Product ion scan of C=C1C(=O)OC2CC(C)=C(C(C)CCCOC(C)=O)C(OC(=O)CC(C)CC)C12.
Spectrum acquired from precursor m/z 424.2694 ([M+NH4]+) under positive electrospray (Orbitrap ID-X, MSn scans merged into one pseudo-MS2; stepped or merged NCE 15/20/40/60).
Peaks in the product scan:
**big peaks** 129.070	143.086	185.133	213.128	291.160
**mid-size peaks** 105.070	121.065	128.062	131.086	141.070	142.078	147.081	155.086	157.101	175.076	195.117	203.144	231.139	245.154	319.191
